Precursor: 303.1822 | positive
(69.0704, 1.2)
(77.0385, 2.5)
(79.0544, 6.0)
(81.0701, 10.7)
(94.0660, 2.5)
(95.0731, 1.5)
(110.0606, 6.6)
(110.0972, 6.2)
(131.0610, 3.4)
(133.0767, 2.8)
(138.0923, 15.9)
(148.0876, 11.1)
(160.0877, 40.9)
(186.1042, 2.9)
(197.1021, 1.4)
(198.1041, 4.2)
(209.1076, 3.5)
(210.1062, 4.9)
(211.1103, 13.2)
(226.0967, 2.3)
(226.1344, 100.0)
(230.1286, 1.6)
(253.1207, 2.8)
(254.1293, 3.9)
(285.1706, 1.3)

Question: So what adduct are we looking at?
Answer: [M+H]+
Question: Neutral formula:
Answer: C16H22N4O2
Question: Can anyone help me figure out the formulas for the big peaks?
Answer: 226.1344 C14H16N3+; 160.0877 C9H10N3+; 148.0876 C8H10N3+; 138.0923 C8H12NO+; 81.0701 C6H9+
Question: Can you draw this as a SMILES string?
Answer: CNC(=O)CC1(O)CCCN(c2nc(C)cc(C)c2C#N)C1
Question: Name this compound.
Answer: 2-[1-(3-cyano-4,6-dimethylpyridin-2-yl)-3-hydroxypiperidin-3-yl]-N-methylacetamide
Question: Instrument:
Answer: Bruker timsTOF Pro 2
Question: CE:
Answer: 40 eV
Question: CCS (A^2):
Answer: 169.4
